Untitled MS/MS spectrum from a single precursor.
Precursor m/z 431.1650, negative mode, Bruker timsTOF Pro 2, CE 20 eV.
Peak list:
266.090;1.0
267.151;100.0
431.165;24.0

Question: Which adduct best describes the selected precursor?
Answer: [M+HCOO]-
Question: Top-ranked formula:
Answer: C21H26N2O3S
Question: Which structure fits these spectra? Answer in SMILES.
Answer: CC(C)(CC(=O)N(Cc1cccnc1)C1CCS(=O)(=O)C1)c1ccccc1
